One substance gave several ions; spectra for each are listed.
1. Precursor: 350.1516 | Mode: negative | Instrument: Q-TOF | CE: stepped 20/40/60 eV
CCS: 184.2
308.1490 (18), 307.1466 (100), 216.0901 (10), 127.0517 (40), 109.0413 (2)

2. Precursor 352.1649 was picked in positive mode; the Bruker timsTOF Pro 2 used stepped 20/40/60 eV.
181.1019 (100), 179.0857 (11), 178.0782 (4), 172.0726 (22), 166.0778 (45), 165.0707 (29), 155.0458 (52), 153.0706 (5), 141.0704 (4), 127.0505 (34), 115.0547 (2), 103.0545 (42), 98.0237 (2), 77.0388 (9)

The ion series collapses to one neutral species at 351.1589 from 350.1516 as [M-H]-; 351.1576 from 352.1649 as [M+H]+.
1. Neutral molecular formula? C20H21N3O3
2. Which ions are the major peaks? from the [M-H]- precursor, 307.1466 C19H19N2O2-; 216.0901 C12H12N2O2-; 127.0517 C5H7N2O2-
3. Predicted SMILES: c1ccc(CC(NC(=O)CN2C(=O)CCNC2=O)c2ccccc2)cc1
